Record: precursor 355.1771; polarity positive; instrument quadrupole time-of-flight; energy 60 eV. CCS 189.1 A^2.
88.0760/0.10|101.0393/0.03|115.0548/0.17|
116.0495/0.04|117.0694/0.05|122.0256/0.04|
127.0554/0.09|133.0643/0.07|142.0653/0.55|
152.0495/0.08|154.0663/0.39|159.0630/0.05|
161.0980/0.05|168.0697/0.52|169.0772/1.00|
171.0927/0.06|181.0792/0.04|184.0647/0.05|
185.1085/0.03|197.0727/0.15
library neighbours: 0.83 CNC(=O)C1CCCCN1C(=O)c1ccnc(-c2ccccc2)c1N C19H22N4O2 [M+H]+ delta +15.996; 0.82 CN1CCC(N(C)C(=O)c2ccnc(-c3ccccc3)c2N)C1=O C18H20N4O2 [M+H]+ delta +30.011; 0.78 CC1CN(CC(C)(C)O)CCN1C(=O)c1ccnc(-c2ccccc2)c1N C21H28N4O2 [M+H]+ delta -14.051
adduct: [M+H]+
candidate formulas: C11H24ClFN8O2 (+1.0 ppm), C19H22N4O3 (+1.8 ppm), C19H22F4N2 (-5.9 ppm), C12H19FN10O2 (+6.1 ppm), C13H27ClN4O5 (+8.0 ppm); 53 CHNOPSFCl formulas within 10 ppm
formula: C19H22N4O3
groups: amide, benzene ring, pyridine, morpholine
smiles: CN(CC(=O)N1CCOCC1)C(=O)c1ccnc(-c2ccccc2)c1N
